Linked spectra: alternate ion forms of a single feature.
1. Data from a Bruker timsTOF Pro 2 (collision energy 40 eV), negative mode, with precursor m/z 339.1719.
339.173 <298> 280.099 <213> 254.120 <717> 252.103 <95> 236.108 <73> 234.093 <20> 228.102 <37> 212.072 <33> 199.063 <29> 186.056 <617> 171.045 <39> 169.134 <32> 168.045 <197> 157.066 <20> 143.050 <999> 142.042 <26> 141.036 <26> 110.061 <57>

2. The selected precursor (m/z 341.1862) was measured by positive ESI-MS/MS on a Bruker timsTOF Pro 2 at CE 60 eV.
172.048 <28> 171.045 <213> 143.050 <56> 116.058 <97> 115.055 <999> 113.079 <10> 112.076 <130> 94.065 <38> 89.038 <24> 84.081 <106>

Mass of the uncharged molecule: 340.1792 from 339.1719 as [M-H]-, 340.1789 from 341.1862 as [M+H]+.
{"formula": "C20H24N2O3", "fragments": "from the [M-H]- precursor, 280.099 C17H14NO3-; 254.120 C16H16NO2-; 186.056 C11H8NO2-; 168.045 C11H6NO-; 143.050 C10H7O-", "smiles": "CC(C)NC(=O)C1CCN(C(=O)c2cc3ccccc3cc2O)CC1", "name": "1-(3-hydroxynaphthalene-2-carbonyl)-N-(propan-2-yl)piperidine-4-carboxamide"}
